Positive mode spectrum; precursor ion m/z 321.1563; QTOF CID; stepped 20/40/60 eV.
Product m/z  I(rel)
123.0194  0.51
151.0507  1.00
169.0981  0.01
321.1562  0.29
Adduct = [M+H]+
Candidate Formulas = C15H20N4O4 (+1.8 ppm), C15H28O3S2 (+3.2 ppm), C14H25ClN2O4 (-3.9 ppm), C15H21ClN6 (-8.1 ppm); 30 CHNOPSFCl formulas within 10 ppm
Formula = C15H20N4O4
Fragments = 151.0507 C7H7N2O2+, 123.0194 C5H3N2O2+
Rdbe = 8
Groups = amide, pyrrolidine, pyrazole
Smiles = NC(=O)C12CCOCC1CN(C(=O)c1cnn3c1OCCC3)C2
